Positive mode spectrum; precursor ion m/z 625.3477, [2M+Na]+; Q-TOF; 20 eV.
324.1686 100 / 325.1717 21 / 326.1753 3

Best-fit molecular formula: C17H23N3O2. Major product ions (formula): 324.1686 C17H23N3NaO2+.
